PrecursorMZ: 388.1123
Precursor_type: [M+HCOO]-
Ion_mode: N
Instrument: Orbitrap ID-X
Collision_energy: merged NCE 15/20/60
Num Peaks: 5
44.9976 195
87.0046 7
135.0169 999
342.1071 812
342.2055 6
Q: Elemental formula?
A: C15H16F3N3O3
Q: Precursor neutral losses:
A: CH2O2 (formic acid from the adduct) to 342.1071
Q: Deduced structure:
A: COc1cc(OC)cc(C(=O)NCCn2ccc(C(F)(F)F)n2)c1
